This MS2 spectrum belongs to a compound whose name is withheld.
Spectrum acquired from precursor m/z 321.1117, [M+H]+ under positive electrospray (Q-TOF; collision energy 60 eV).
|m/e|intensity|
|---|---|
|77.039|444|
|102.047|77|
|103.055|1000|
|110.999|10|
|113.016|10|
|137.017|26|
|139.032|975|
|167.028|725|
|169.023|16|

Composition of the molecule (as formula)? C15H17ClN4O2
Can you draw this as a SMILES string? Cc1cc(Cl)c(C(=O)NC2CCOC2c2ncn[nH]2)cc1C
Compound: 2-chloro-4,5-dimethyl-N-[(2R,3S)-2-(1H-1,2,4-triazol-5-yl)oxolan-3-yl]benzamide
